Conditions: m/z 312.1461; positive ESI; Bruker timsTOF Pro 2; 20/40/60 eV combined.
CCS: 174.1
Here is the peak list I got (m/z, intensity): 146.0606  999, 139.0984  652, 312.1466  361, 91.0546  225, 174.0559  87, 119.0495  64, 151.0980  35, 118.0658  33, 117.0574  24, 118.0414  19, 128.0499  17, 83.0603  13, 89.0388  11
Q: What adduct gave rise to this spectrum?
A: [M+H]+
Q: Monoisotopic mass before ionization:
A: 311.1382
Q: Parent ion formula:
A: C16H18N5O2+
Q: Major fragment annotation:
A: 174.0559 C10H8NO2+; 151.0980 C7H11N4+; 146.0606 C9H8NO+; 139.0984 C6H11N4+; 119.0495 C8H7O+; 118.0658 C8H8N+; 91.0546 C7H7+
Q: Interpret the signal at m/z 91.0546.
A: C7H7+
Q: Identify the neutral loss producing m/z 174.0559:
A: C6H10N4
Q: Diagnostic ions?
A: 91.0546 = benzyl/tropylium
Q: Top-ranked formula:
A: C16H17N5O2
Q: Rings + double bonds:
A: 11
Q: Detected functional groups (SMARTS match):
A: amide, lactam, benzene ring
Q: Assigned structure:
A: C1c2ccccc2C(=O)N1CC(=O)Nc1nnc(C2CC2)n1C
